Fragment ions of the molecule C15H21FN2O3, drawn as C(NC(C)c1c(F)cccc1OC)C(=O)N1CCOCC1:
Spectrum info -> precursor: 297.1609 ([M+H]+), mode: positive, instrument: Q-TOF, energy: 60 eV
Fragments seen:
Masse 103.0546, Int. 100 <C8H7+>
Masse 77.0393, Int. 82
Masse 138.0479, Int. 24 <C8H7FO+>
Masse 109.0453, Int. 17 <C7H6F+>
Masse 153.0716, Int. 12 <C9H10FO+>
Masse 101.0393, Int. 10
Masse 97.0455, Int. 8 <C6H6F+>
Masse 102.0466, Int. 8 <C8H6+>
Masse 137.0404, Int. 7 <C8H6FO+>
Masse 118.0417, Int. 6 <C8H6O+>
Masse 88.0764, Int. 5 <C4H10NO+>
Masse 90.0468, Int. 5 <C7H6+>
Masse 123.0609, Int. 4 <C8H8F+>
Masse 121.0452, Int. 4 <C8H6F+>
Masse 75.0233, Int. 3 <C6H3+>
Masse 95.0299, Int. 3 <C6H4F+>
Masse 133.0653, Int. 3 <C9H9O+>
Masse 89.0394, Int. 2
Ion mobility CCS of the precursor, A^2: 170.2
